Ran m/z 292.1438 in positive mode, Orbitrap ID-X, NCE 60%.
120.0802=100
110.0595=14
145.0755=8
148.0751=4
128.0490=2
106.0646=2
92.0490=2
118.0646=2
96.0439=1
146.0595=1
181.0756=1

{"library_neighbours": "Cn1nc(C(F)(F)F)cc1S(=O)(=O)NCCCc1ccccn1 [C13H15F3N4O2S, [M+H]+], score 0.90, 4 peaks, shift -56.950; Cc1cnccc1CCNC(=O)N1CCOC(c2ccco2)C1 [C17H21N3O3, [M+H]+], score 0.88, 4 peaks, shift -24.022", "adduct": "[M+H]+", "candidate_formulas": "C10H21N5O3S (0.0 ppm), C18H17N3O (-2.2 ppm), C10H19ClFN7 (-3.2 ppm); 9 CHNOPSFCl formulas within 5 ppm", "formula": "C18H17N3O", "fragments": "148.0751 C9H10NO+, 145.0755 C9H9N2+, 120.0802 C8H10N+", "smiles": "O=C(CCCc1ccccn1)Nc1cnc2ccccc2c1"}
